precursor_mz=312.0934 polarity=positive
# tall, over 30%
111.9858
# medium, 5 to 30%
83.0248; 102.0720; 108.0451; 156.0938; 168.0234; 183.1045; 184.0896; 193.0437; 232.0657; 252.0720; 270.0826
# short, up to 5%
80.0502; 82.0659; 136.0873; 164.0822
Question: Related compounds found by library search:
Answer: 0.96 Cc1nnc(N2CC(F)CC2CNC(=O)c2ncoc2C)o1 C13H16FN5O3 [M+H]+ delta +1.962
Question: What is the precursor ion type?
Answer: [M+H]+
Question: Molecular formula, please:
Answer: C12H14FN5O2S
Question: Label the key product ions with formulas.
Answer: 270.0826 C10H13FN5OS+; 252.0720 C10H11FN5S+; 184.0896 C8H14N3S+; 156.0938 C7H11FN3+; 102.0720 C5H9FN+
Question: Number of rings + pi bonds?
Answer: 8
Question: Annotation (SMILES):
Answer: C1(CNC(=O)c2cscn2)CC(F)CN1c1nnc(C)o1
Question: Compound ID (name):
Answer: N-{[(2S,4S)-4-fluoro-1-(5-methyl-1,3,4-oxadiazol-2-yl)pyrrolidin-2-yl]methyl}-1,3-thiazole-4-carboxamide
Question: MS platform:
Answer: Bruker timsTOF Pro 2
Question: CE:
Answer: 40 eV
Question: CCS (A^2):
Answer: 167.8
